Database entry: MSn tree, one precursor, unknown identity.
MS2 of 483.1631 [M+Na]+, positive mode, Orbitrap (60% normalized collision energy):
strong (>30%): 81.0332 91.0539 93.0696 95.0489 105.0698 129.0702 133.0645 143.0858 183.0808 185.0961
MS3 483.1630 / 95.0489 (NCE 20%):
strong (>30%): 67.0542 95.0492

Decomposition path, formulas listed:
C24H28NaO9+, minus C18H21NaO8 gives C6H7O+
FORMULA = C24H28O9
NP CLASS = Terpenoids > Diterpenoids > Colensane and Clerodane diterpenoids
SMILES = CC(=O)OCC12C(=O)CC(C)C3(CC(c4ccoc4)OC3=O)C1CCC(OC(C)=O)C21CO1
NAME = Teucryeminone
